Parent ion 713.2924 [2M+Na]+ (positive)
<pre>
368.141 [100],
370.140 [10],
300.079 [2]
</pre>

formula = C18H23N3O2S
instrument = Bruker timsTOF Pro 2
collision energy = 40 eV
ccs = 273.5
